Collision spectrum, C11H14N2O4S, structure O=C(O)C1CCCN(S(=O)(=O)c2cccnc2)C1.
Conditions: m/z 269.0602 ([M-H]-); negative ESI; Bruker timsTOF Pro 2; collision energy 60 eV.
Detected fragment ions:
strong (>30%): 78.0354 [C5H4N-] 141.9966 [C5H4NO2S-] 93.0462
medium (5-30%): 157.0068 94.0305 [C5H4NO-] 91.0305 63.9625 [O2S-]
weak (<5%): 124.9955 [C5H3NOS-] 157.0131
Ion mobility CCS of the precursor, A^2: 155.8
